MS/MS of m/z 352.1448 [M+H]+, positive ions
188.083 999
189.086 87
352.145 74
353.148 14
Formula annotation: C15H21N5O3S
Looking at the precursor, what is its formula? C15H22N5O3S+
Q: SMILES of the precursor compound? S(C)(=O)(=O)N1CCN(C(=O)NCCc2cn3ccccc3n2)CC1
Instrument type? Bruker timsTOF Pro 2
Collision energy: 20 eV
CCS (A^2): 171.8
